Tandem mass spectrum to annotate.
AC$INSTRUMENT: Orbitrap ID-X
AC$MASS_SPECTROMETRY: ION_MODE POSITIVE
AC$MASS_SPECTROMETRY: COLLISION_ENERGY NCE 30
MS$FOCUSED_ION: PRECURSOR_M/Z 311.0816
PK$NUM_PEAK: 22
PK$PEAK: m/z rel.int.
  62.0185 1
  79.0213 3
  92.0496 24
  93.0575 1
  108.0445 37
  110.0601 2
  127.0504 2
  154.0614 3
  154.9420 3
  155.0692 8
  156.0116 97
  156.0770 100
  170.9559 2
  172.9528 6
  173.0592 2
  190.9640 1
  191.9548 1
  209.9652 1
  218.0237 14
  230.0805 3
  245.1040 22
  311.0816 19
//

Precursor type [M+H]+; M(neutral) = 311.0816 - 1.0073 = 310.0743 Da.
33 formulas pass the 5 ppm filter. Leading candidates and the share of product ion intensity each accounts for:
C11H12FN6O2P 0.0 ppm, 59%
C9H15FN4O5S -1.3 ppm, 88%
C10H8F2N8O2 +1.6 ppm, 59%
C12H14N4O4S +2.4 ppm, 96%
Since C12H14N4O4S explains more fragment intensity than any rival, it was chosen (+2.4 ppm, RDBE 8).
Product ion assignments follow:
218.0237 C6H8N3O4S+, loss of C6H7N
156.0770 C6H10N3O2+, loss of C6H5NO2S
156.0116 C6H6NO2S+, loss of C6H9N3O2
92.0496 C6H6N+, loss of C6H9N3O4S
Annotation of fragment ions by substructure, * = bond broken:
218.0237 *S(=O)(=O)Nc1cc(OC)nc(OC)n1
156.0770 *Nc1cc(OC)nc(OC)n1
156.0116 *S(=O)(=O)c1ccc(N)cc1
92.0496 *c1ccc(N)cc1
Compound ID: sulfadimethoxine; molecular formula C12H14N4O4S; SMILES n1c(NS(=O)(=O)c2ccc(N)cc2)cc(OC)nc1OC
